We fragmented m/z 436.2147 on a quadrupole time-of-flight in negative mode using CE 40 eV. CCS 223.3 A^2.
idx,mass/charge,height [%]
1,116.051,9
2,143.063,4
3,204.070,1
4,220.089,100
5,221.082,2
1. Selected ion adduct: [M-H]-
2. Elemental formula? C27H27N5O
3. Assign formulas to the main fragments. 220.089 C14H10N3-, 143.063 C9H7N2-, 116.051 C8H6N-
4. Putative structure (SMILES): O=C(NC1CCN(Cc2ccccc2)CC1)c1cn(-c2ccccc2)nc1-c1cccnc1
